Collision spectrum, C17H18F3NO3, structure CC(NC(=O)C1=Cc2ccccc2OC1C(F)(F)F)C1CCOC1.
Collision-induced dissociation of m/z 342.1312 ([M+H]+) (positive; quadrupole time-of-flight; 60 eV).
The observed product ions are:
**over 30%** 177.0352	163.0360 [C7H6F3O+]	151.0362	133.0455
**5 to 30%** 227.0328 [C11H6F3O2+]	199.0375 [C10H6F3O+]	183.0421 [C10H6F3+]	182.0344 [C10H5F3+]	157.0290 [C10H5O2+]	149.0403	143.0298	129.0338 [C9H5O+]
